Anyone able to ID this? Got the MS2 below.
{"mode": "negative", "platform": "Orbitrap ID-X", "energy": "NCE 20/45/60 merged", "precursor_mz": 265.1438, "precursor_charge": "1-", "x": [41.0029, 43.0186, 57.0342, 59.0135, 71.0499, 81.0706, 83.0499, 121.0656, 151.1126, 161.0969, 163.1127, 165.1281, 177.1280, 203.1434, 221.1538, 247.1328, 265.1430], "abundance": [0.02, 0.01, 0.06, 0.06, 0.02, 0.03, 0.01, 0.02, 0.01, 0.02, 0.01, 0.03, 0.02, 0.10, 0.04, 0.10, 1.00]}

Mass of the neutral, [M-H]- basis: 265.1438 + 1.0073 = 266.1511 Da
Candidate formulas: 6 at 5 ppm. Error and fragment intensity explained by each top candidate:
C10H23ClN4O2 +0.5 ppm, 73%
C9H23N4O3P +1.1 ppm, 80%
C15H22O4 -2.8 ppm, 100%
C8H19FN6O3 +3.0 ppm, 55%
Fragment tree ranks C15H22O4 first (-2.8 ppm, RDBE 5).
Diagnostic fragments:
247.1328 C15H19O3-, loss of water (H2O)
221.1538 C14H21O2-, loss of carbon dioxide (CO2)
203.1434 C14H19O-, loss of CH2O3
59.0135 C2H3O2-, loss of C13H18O2; acetate or sugar cross-ring ion
57.0342 C3H5O-, loss of C12H16O3
Which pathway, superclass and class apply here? Terpenoids; Sesquiterpenoids; Iphionane sesquiterpenoids
Taxonomic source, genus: Dittrichia
Top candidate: Cyperanic acid, C15H22O4, SMILES C=C(C(=O)O)C1CCC2(C)CCC(O)C2(C(C)=O)C1
